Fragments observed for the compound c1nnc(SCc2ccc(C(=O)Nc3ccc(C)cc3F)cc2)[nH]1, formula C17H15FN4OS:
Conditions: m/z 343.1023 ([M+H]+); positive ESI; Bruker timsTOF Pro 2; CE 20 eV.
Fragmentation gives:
• 118.0418 → 9
• 119.0494 → 21
• 149.0063 → 6
• 214.1039 → 7
• 218.0388 → 87
• 242.0982 → 100
• 343.1023 → 6
